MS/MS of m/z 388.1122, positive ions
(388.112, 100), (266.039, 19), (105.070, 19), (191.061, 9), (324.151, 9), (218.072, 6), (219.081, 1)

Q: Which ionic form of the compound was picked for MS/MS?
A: [M+H]+
Q: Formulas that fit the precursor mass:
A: C19H18FN3O3S (-0.9 ppm), C14H25Cl2FN3O2P (+1.0 ppm), C10H20F2N7O3PS (-1.2 ppm), C17H18ClN7S (+4.2 ppm), C10H17F3N7O4P (+4.5 ppm); 70 CHNOPSFCl formulas within 5 ppm
Q: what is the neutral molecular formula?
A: C19H18FN3O3S
Q: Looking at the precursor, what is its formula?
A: C19H19FN3O3S+
Q: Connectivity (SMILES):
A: Cc1cccc(CS(=O)(=O)N2CCc3nc4ccc(F)cn4c(=O)c3C2)c1
Q: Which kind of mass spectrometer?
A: Orbitrap ID-X
Q: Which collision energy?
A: 20% (normalized)
